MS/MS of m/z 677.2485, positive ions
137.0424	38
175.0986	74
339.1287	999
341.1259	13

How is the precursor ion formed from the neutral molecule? [2M+H]+
Which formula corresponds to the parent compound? C18H18N4OS
Which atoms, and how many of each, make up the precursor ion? C36H37N8O2S2+
Enter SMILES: CSc1ccc(CC(=O)Nc2cccc(-c3n[nH]c(C)n3)c2)cc1
Name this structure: N-[3-(5-methyl-1H-1,2,4-triazol-3-yl)phenyl]-2-[4-(methylsulfanyl)phenyl]acetamide
Instrument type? Bruker timsTOF Pro 2
CE: 20/40/60 eV combined
CCS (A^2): 251.2
